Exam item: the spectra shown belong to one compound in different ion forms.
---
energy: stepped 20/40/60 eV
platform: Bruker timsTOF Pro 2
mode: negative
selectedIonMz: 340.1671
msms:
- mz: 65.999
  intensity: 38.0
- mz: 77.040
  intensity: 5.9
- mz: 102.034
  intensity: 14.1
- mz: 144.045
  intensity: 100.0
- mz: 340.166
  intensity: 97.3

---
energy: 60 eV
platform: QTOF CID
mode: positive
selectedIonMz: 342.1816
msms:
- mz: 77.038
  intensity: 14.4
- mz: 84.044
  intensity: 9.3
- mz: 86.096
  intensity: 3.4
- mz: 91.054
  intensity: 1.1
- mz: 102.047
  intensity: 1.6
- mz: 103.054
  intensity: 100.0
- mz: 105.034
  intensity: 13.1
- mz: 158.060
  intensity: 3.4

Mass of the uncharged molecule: 341.1744 from 340.1671 as [M-H]-, 341.1743 from 342.1816 as [M+H]+.
What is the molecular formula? C19H23N3O3
Fragment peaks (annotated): from the [M+H]+ precursor, 158.060 C10H8NO+, 105.034 C7H5O+, 86.096 C5H12N+, 84.044 C4H6NO+, 77.038 C6H5+
Write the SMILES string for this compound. CC(C)CN1CC(C(=O)NCc2ncc(-c3ccccc3)o2)CC1=O
